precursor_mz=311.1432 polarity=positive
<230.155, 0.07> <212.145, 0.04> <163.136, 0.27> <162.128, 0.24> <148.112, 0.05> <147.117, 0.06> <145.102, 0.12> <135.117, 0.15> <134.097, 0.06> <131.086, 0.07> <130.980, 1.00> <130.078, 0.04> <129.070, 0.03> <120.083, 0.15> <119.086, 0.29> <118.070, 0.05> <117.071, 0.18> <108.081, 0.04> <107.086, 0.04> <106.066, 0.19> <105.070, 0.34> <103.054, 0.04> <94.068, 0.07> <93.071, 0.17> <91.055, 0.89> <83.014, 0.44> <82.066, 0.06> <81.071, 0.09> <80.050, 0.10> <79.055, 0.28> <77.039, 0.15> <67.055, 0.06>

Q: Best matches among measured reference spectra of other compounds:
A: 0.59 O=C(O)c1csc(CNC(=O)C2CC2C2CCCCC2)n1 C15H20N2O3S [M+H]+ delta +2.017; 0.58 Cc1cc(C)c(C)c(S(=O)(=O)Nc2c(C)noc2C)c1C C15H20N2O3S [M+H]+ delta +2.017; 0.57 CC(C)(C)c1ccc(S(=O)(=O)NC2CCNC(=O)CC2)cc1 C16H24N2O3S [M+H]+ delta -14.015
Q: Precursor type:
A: [M+H]+
Q: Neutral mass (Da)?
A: 310.1351
Q: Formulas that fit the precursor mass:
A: C15H20ClFN4 (-0.4 ppm), C10H17F3N6O2 (-1.9 ppm), C15H22N2O3S (+2.6 ppm), C13H27O4PS (-2.7 ppm), C17H23ClO3 (+7.6 ppm); 36 CHNOPSFCl formulas within 10 ppm
Q: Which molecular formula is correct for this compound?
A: C15H22N2O3S
Q: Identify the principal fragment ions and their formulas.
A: 163.136 C11H17N+, 162.128 C11H16N+, 130.980 C4H3O3S+, 119.086 C9H11+, 117.071 C9H9+, 105.070 C8H9+, 93.071 C7H9+, 79.055 C6H7+
Q: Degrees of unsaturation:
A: 6
Q: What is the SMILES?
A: C12CC3CC(C1)C(N)(CNS(=O)(=O)c1ccco1)C(C3)C2
Q: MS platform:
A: Bruker timsTOF Pro 2
Q: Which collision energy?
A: 60 eV
Q: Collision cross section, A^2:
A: 170.9
